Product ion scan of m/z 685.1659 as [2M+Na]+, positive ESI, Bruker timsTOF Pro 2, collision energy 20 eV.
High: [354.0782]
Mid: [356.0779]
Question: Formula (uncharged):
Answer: C17H17NO4S
Question: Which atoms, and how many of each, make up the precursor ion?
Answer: C34H34N2NaO8S2+
Question: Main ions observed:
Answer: 354.0782 C17H17NNaO4S+
